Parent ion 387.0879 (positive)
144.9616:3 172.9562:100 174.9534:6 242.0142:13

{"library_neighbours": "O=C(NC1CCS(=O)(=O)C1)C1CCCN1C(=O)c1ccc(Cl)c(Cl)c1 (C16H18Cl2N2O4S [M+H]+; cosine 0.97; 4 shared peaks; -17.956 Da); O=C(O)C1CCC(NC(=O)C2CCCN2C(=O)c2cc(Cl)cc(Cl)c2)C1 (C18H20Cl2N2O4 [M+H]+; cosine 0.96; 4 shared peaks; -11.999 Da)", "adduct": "[M+H]+", "neutral_mass": "386.0800", "formula": "C17H20Cl2N2O4", "fragments": "242.0142 C11H10Cl2NO+; 172.9562 C7H3Cl2O+; 144.9616 C6H3Cl2+", "rdbe": "8", "smiles": "CC(CCC(=O)O)NC(=O)C1CCCN1C(=O)c1cc(Cl)cc(Cl)c1", "name": "4-{[1-(3,5-dichlorobenzoyl)pyrrolidin-2-yl]formamido}pentanoic acid", "instrument": "Bruker timsTOF Pro 2", "collision_energy": "40 eV", "ccs": "192.6"}
